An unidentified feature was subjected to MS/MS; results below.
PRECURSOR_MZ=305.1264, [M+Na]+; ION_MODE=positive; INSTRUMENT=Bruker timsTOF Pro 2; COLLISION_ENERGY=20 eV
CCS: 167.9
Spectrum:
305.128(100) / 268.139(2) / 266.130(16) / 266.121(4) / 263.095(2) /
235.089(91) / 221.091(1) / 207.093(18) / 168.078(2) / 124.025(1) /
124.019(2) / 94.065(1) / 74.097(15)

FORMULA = C14H19FN2O3
SMILES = CC(C)Oc1cccnc1C(=O)N1CCOC(CF)C1
